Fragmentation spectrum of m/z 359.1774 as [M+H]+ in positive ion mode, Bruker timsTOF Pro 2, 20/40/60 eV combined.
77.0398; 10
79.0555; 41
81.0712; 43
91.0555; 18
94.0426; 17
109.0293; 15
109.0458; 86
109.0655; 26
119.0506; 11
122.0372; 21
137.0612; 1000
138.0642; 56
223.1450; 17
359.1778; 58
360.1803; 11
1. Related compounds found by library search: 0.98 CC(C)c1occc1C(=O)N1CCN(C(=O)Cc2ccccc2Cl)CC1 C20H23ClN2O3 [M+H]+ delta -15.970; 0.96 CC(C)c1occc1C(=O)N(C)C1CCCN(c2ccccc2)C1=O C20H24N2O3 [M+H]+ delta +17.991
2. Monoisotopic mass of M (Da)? 358.1693
3. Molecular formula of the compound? C20H23FN2O3
4. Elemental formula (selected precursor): C20H24FN2O3+
5. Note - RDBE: 10
6. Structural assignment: CC(C)c1occc1C(=O)N1CCN(C(=O)Cc2ccccc2F)CC1
7. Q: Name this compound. 2-(2-fluorophenyl)-1-{4-[2-(propan-2-yl)furan-3-carbonyl]piperazin-1-yl}ethan-1-one
